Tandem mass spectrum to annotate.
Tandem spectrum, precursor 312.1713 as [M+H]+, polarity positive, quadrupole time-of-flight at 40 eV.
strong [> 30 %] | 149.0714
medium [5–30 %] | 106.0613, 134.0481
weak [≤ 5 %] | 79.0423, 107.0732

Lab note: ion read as [M+H]+, so M = 312.1713 - 1.0073 = 311.1640 Da.
Against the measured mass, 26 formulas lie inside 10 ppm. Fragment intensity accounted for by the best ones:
C15H22FN3O3 -1.6 ppm, 100%
C18H21N3O2 +2.1 ppm, 100%
C13H22ClN7 +4.8 ppm, 89%
C11H18FN9O +7.0 ppm, 89%
C15H25N3O2S -8.8 ppm, 100%
Rather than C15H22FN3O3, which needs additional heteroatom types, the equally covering C18H21N3O2 is selected (+2.1 ppm, RDBE 10).
So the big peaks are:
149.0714 C8H9N2O+, loss of C10H13NO
134.0481 C7H6N2O+, loss of C11H16NO
107.0732 C7H9N+, loss of C11H13N2O2
We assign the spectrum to 3-phenyl-N-[1-(pyridin-3-yl)ethyl]morpholine-4-carboxamide, formula C18H21N3O2, SMILES N(C(=O)N1CCOCC1c1ccccc1)C(C)c1cccnc1.
